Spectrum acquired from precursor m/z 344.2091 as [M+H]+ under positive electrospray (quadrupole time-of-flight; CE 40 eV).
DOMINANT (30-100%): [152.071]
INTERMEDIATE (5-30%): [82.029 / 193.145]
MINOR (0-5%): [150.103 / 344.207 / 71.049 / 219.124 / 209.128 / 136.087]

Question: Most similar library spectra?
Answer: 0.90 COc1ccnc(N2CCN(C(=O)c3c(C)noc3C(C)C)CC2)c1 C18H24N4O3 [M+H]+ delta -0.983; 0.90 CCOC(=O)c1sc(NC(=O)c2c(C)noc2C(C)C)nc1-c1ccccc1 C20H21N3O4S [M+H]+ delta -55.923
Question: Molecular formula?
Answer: C18H25N5O2
Question: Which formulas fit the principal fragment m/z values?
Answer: 219.124 C11H15N4O+, 209.128 C11H17N2O2+, 193.145 C10H17N4+, 152.071 C8H10NO2+, 150.103 C8H12N3+, 82.029 C4H4NO+
Question: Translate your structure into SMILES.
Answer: Cc1ccc(N2CCCN(C(=O)c3c(C)noc3C(C)C)CC2)nn1
Question: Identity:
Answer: 1-[3-methyl-5-(propan-2-yl)-1,2-oxazole-4-carbonyl]-4-(6-methylpyridazin-3-yl)-1,4-diazepane
